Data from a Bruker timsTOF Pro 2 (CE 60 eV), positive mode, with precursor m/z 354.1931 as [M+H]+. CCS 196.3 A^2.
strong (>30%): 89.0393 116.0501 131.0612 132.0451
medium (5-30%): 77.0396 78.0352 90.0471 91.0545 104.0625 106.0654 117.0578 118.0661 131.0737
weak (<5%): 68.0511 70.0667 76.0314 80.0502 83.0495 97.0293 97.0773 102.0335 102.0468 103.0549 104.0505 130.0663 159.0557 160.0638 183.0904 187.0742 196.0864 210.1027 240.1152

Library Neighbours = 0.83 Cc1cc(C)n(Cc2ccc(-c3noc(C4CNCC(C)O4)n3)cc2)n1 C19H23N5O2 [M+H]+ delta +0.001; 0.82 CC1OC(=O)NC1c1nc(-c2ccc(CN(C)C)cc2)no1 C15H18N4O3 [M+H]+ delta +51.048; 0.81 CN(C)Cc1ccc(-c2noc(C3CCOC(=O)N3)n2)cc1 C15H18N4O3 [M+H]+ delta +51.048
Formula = C19H23N5O2
Precursor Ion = C19H24N5O2+
Fragments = 131.0612 C8H7N2+, 90.0471 C7H6+, 89.0393 C7H5+
Groups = primary amine, benzene ring, pyrazole
Smiles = Cc1cc(C)n(Cc2ccc(-c3noc(C4OCCC4CN)n3)cc2)n1
